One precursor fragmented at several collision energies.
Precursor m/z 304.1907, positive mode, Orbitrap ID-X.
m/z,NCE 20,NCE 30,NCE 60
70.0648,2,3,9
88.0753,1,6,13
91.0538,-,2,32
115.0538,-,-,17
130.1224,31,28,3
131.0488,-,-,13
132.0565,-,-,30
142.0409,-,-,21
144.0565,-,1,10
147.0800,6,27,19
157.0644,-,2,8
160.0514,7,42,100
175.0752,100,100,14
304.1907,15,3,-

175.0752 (C11H11O2+) rules the low-energy spectrum, and 160.0514 (C10H8O2+) rules the high-energy one.
Q: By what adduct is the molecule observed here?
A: [M+H]+
Q: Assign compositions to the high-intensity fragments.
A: 175.0752 C11H11O2+, 160.0514 C10H8O2+, 147.0800 C10H11O+, 142.0409 C10H6O+, 132.0565 C9H8O+, 131.0488 C9H7O+, 130.1224 C7H16NO+, 115.0538 C9H7+
Q: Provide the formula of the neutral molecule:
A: C18H25NO3
Q: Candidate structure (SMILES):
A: COc1ccc(C2CC2C(=O)N2CCC(C)OC(C)C2)cc1
